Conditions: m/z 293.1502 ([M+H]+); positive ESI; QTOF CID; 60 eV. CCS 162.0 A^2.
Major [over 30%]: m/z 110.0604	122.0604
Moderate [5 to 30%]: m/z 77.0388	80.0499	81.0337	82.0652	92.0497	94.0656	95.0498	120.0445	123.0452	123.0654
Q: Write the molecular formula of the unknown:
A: C15H20N2O4
Q: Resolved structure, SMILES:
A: CN(C)CC1(C(=O)N2CCc3occc3C2C(=O)O)CC1
